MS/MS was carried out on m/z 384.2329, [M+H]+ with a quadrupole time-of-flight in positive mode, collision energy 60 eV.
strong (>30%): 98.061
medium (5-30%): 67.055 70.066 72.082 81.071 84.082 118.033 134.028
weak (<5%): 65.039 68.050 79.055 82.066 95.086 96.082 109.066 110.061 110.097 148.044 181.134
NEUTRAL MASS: 383.2243
PRECURSOR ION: C19H34N3O3S+
FRAGMENTS: 134.028 C4H8NO2S+, 118.033 C4H8NOS+, 98.061 C5H8NO+
DIAGNOSTIC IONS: 84.082 = tetrahydropyridinium (piperidine type), 70.066 = pyrrolinium (proline/pyrrolidine immonium)
FORMULA: C19H33N3O3S
RDBE: 5
GROUPS: sulfonamide, urea, piperidine, pyrrolidine
SMILES: O=C(NC1CC1C1CCCCC1)N1CCC(S(=O)(=O)N2CCCC2)CC1
